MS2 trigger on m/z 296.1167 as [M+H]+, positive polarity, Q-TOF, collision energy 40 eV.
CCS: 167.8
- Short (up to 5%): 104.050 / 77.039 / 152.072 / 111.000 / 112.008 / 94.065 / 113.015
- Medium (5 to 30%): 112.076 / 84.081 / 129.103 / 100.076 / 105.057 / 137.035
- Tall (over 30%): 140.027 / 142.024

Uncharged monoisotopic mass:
295.1088
Ion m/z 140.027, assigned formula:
C7H7ClN+
Diagnostic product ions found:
84.081 = tetrahydropyridinium (piperidine type), 77.039 = phenyl
So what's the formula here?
C14H18ClN3O2
How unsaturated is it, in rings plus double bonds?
7
Assigned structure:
NC(=O)C1CCCN(C(=O)CNc2ccc(Cl)cc2)C1
Identify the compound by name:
1-{2-[(4-chlorophenyl)amino]acetyl}piperidine-3-carboxamide
